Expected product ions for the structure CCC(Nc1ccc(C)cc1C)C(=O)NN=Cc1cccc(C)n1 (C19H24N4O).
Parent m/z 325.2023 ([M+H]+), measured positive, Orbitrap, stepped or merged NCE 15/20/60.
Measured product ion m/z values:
**MAJOR, over 30%** 162.128
**MODERATE, 5 to 30%** 120.081, 132.081, 136.087, 147.104, 325.202
**MINOR, up to 5%** 106.065, 119.060, 121.088, 148.112, 204.113
